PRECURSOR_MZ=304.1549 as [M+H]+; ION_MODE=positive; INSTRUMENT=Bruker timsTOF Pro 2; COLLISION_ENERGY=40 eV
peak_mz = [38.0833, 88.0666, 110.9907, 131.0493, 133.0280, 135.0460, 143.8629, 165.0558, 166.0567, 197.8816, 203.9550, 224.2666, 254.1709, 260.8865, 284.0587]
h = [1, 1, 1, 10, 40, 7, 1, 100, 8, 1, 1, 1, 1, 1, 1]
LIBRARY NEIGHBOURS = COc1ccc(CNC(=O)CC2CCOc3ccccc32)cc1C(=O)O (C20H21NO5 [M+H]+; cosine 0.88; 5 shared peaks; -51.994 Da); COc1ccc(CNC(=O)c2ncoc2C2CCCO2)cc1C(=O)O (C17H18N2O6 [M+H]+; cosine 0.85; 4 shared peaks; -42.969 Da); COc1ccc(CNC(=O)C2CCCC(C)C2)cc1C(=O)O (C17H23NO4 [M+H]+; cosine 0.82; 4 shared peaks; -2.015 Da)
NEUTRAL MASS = 303.1471
CANDIDATE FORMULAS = C8H23FN5O4P (+1.5 ppm), C17H21NO4 (+1.9 ppm), C18H17N5 (-2.5 ppm), C18H22FNS (+6.3 ppm); 23 CHNOPSFCl formulas within 10 ppm
FORMULA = C17H21NO4
PRECURSOR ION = C17H22NO4+
FRAGMENTS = 165.0558 C9H9O3+, 133.0280 C8H5O2+, 131.0493 C9H7O+
SMILES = COc1ccc(CNC(=O)C2C3CCCCC32)cc1C(=O)O
NAME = 5-[({bicyclo[4.1.0]heptan-7-yl}formamido)methyl]-2-methoxybenzoic acid
